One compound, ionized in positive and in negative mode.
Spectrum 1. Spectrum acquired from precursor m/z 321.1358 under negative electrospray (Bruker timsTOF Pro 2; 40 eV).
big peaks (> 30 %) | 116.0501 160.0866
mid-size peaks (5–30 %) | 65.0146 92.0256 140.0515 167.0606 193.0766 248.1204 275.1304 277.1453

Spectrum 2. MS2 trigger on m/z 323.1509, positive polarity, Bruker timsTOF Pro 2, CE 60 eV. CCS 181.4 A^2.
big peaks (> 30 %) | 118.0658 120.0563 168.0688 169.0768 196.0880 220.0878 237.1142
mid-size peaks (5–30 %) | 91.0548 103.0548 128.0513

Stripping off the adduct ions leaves 322.1431 from 321.1358 as [M-H]-, 322.1436 from 323.1509 as [M+H]+.
- MolecularFormula: C18H18N4O2
- Top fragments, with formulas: from the [M-H]- precursor, 275.1304 C17H15N4-; 248.1204 C16H14N3-; 167.0606 C11H7N2-; 160.0866 C9H10N3-; 116.0501 C8H6N-
- SMILES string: O=C(O)C1C2CN(c3nccc(N4Cc5ccccc5C4)n3)CC21
